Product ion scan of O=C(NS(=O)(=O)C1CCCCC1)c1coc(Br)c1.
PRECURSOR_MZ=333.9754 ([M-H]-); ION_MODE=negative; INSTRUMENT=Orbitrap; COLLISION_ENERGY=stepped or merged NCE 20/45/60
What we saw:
[41.9981, 148] [CNO-]
[78.9184, 752] [Br-]
[162.0588, 25] [C6H12NO2S-]
[171.9705, 89] [C5H2NO4S-]
[186.9268, 25] [C5H2BrNO2-]
[187.9347, 35] [C5H3BrNO2-]
[333.9756, 999] [C11H13BrNO4S-]
